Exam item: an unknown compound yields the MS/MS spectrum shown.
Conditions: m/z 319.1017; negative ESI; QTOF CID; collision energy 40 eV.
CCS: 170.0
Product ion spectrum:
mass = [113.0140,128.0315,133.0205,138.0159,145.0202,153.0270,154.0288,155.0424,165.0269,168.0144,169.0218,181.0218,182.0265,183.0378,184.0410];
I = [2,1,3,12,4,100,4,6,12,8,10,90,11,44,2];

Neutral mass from [M-H]-: 319.1017 + 1.0073 = 320.1090 Da.
Taking C15H14F2N4O2 from the 64 candidates at 10 ppm (+1.5 ppm error, RDBE 10).
Which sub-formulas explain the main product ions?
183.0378 C8H5F2N2O-, loss of C7H8N2O
181.0218 C8H3F2N2O-, loss of C7H10N2O
165.0269 C8H3F2N2-, loss of C7H10N2O2
153.0270 C7H3F2N2-, loss of C8H10N2O2
138.0159 C7H2F2N-, loss of C8H11N3O2
Give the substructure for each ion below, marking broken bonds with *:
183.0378 *N1CC(=O)Nc2cc(F)c(F)cc21
181.0218 *N1CC(=O)Nc2cc(F)c(F)cc21
What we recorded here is 4-[2-(1-ethyl-1H-pyrazol-3-yl)acetyl]-6,7-difluoro-1,2,3,4-tetrahydroquinoxalin-2-one, with formula C15H14F2N4O2 and SMILES CCn1ccc(CC(=O)N2CC(=O)Nc3cc(F)c(F)cc32)n1.
